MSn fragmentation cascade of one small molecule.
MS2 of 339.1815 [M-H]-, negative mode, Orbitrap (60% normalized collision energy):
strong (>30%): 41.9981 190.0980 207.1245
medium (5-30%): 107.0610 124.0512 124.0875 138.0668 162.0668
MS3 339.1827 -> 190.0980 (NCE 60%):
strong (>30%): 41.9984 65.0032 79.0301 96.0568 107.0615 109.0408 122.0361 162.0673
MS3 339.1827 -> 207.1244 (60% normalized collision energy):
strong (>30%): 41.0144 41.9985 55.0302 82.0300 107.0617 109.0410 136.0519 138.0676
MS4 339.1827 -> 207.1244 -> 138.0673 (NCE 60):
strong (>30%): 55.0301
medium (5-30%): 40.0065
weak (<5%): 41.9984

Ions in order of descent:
C19H23N4O2- -(C9H11NO)-> C10H12N3O-
C19H23N4O2- -(C9H8O)-> C10H15N4O- -(C4H7N)-> C6H8N3O-
Give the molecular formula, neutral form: C19H24N4O2. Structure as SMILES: C1CCC(NC(=O)Cc2ccc(C)cc2)CN1c1nc(C)cc(=O)[nH]1.
